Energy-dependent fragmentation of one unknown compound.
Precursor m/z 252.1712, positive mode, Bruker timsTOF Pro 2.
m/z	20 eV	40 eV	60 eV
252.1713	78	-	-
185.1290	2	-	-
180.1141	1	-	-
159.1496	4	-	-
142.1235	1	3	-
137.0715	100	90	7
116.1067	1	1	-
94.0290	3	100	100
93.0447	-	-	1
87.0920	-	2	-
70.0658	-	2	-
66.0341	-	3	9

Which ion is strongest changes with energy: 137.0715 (C7H9N2O+) at the low end, 94.0290 (C5H4NO+) at the high end.
Adduct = [M+H]+
Fragments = 137.0715 C7H9N2O+; 94.0290 C5H4NO+
Formula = C13H21N3O2
Smiles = CC1(C)COCCN1CCNC(=O)c1ccc[nH]1
